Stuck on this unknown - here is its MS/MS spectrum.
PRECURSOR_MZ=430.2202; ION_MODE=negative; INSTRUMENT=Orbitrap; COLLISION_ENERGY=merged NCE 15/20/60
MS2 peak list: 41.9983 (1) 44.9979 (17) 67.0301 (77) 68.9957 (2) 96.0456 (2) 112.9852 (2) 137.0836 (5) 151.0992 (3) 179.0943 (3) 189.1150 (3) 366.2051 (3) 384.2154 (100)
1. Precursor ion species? [M+HCOO]-
2. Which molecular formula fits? C19H27N7O2
3. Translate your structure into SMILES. CN(C)c1cc(N2CC(O)CC2CNC(=O)C2CC(n3ccnc3)C2)ncn1
